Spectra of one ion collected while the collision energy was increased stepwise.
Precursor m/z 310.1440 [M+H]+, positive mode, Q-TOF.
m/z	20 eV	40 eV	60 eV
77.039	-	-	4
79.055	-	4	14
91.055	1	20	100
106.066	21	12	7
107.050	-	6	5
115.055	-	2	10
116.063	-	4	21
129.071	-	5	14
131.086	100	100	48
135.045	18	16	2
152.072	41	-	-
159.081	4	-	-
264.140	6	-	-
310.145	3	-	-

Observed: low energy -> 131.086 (C10H11+) base peak; high energy -> 91.055 (C7H7+) base peak.
FORMULA: C19H19NO3
SMILES: O=C(NC(C(=O)O)c1ccccc1)C1CCc2ccccc2C1
